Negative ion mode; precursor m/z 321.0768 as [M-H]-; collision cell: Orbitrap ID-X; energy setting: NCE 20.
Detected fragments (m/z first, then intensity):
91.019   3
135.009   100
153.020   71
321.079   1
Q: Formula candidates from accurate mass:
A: C19H14O5 (-0.1 ppm), C10H16FN4O5P (-0.5 ppm), C9H20FO9P (+3.7 ppm), C8H17ClF2N4O5 (-4.6 ppm), C10H19ClF3N2O2P (+5.0 ppm); 41 CHNOPSFCl formulas within 5 ppm
Q: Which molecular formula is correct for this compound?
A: C19H14O5
Q: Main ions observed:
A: 153.020 C7H5O4-; 135.009 C7H3O3-; 91.019 C6H3O-
Q: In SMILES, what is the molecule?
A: O=C(COC(=O)c1ccc(O)cc1O)c1ccc2ccccc2c1
Q: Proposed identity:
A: 2-(2-naphthyl)-2-oxoethyl 2,4-dihydroxybenzoate
